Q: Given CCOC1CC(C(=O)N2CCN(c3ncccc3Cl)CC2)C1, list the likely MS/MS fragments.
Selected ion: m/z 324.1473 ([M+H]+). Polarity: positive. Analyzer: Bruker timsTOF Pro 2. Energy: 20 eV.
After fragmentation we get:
324.1476 100 C16H23ClN3O2+
278.1057 93 C14H17ClN3O+
198.0795 65 C9H13ClN3+
224.0594 15 C10H11ClN3O+
99.0447 7 C5H7O2+
